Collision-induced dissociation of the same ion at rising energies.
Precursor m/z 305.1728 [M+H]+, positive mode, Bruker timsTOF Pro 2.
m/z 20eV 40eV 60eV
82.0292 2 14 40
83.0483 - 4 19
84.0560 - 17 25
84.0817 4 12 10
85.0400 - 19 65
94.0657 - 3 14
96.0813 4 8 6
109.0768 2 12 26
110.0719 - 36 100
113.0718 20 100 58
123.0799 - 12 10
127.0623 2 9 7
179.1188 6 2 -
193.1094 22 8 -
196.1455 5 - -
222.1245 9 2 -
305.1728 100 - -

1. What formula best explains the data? C14H20N6O2
2. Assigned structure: CCn1cc(OC2CCCC2NC(=O)c2cnnn2C)cn1
3. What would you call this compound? N-[(1S,2R)-2-[(1-ethyl-1H-pyrazol-4-yl)oxy]cyclopentyl]-1-methyl-1H-1,2,3-triazole-5-carboxamide
